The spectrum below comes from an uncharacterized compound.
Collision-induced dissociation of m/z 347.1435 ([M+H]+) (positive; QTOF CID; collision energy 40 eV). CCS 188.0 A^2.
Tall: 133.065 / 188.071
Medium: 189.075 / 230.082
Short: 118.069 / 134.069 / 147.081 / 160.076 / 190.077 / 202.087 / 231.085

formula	C18H22N2O3S
smiles	COc1ccc(-c2cnc(CCC(=O)N3CCCSCC3)o2)cc1
